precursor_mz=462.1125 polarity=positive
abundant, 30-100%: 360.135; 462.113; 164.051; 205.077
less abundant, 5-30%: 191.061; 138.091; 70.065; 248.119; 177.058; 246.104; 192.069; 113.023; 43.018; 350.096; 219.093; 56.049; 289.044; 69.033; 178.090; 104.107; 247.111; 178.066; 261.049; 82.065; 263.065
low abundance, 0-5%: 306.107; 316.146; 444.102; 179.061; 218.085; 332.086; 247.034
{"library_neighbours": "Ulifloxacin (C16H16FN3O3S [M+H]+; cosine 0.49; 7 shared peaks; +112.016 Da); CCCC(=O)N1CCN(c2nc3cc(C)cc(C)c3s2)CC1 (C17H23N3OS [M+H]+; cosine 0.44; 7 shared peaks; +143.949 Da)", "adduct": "[M+H]+", "formula": "C21H20FN3O6S", "precursor_ion": "C21H21FN3O6S+", "fragments": "360.135 C18H19FN3O4+, 205.077 C11H10FN2O+, 191.061 C10H8FN2O+, 138.091 C8H12NO+, 70.065 C4H8N+", "class": "Organoheterocyclic compounds > Quinolines and derivatives > Quinoline carboxylic acids", "name": "Prulifloxacin", "smiles": "Cc1oc(=O)oc1CN1CCN(c2cc3c(cc2F)c(=O)c(C(=O)O)c2n3C(C)S2)CC1", "instrument": "Orbitrap ID-X", "collision_energy": "NCE 20/45/60 merged"}
